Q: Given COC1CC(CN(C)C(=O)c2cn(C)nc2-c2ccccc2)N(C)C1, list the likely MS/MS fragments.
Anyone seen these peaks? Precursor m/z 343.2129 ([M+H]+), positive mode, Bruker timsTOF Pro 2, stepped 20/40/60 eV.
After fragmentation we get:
**high [above 30% of base peak]** 185.072 [C11H9N2O+], 343.214 [C19H27N4O2+]
**mid [5-30%]** 116.050, 128.108 [C7H14NO+], 142.053 [C9H6N2+], 144.045
**low [below 5%]** 77.039 [C6H5+], 96.081 [C6H10N+], 128.058, 130.066
